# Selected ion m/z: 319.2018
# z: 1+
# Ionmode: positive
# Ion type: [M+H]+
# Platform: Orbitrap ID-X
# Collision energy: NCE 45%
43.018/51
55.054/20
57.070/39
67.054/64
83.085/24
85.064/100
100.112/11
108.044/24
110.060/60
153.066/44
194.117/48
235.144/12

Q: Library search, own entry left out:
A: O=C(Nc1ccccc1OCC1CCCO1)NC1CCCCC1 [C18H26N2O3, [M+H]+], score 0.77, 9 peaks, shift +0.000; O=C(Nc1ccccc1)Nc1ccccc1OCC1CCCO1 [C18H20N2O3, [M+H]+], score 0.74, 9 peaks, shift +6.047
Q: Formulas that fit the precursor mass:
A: C18H26N2O3 (+0.6 ppm), C16H28F2N2S (+1.2 ppm), C11H26N8OS (-1.6 ppm), C13H27ClN6O (+3.3 ppm), C13H26F4N2O2 (+4.7 ppm); 9 CHNOPSFCl formulas within 5 ppm
Q: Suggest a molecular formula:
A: C18H26N2O3
Q: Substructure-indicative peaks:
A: 57.070 = butyl cation
Q: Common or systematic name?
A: N-cyclohexyl-N'-[4-(tetrahydro-2-furanylmethoxy)phenyl]urea
Q: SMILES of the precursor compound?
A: O=C(Nc1ccc(OCC2CCCO2)cc1)NC1CCCCC1
